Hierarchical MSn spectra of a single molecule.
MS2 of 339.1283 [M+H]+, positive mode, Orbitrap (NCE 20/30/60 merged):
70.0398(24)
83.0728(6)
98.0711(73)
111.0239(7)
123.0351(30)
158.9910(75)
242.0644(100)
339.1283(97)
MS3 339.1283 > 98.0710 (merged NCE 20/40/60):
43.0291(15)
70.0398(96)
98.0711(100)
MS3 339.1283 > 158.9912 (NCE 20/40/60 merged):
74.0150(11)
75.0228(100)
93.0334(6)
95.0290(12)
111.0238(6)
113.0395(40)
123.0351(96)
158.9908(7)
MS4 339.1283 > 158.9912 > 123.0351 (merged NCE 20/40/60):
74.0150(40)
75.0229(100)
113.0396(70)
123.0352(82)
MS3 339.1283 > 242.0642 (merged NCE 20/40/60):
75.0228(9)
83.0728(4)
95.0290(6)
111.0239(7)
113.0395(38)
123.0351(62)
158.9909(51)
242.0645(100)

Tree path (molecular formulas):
C15H20FN4O2S+ -(C11H12FNO2S)-> C4H8N3+
C15H20FN4O2S+ -(C9H16N4)-> C6H4FO2S+
C15H20FN4O2S+ -(C4H7N3)-> C11H13FNO2S+
Q: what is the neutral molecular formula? C15H19FN4O2S
Assigned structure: CCn1cnnc1C1CCCCN1S(=O)(=O)c1ccccc1F
Name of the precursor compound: 2-(4-ETHYL-4H-1,2,4-TRIAZOL-3-YL)-1-(2-FLUOROBENZENESULFONYL)PIPERIDINE
